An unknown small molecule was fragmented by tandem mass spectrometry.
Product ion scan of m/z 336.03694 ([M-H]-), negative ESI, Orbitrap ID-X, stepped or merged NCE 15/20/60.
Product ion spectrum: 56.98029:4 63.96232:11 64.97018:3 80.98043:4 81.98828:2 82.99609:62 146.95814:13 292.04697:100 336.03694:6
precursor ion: C15H14NO4S2-
fragments: 292.04697 C14H14NO2S2-, 146.95814 C4H3O2S2-, 82.99609 C4H3S-, 80.98043 C4HS-, 63.96232 O2S-
formula: C15H15NO4S2
smiles: O=C(O)c1cc(S(=O)(=O)N(Cc2ccccc2)C2CC2)cs1
